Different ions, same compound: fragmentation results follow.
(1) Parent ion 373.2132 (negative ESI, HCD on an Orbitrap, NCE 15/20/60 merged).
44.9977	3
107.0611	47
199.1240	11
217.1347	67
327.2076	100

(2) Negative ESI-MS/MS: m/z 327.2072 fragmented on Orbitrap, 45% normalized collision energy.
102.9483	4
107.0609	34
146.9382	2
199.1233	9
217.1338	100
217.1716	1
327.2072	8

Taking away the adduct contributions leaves 328.2150 from 373.2132 as [M+HCOO]-, 328.2145 from 327.2072 as [M-H]-.
{"formula": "C20H28N2O2", "fragments": "from the [M-H]- precursor, 217.1338 C13H17N2O-; 199.1233 C13H15N2-; 107.0609 C6H7N2-", "smiles": "O=C(Nc1ccccc1NC(=O)C1CCCCC1)C1CCCCC1", "name": "N-{2-[(cyclohexylcarbonyl)amino]phenyl}cyclohexanecarboxamide"}
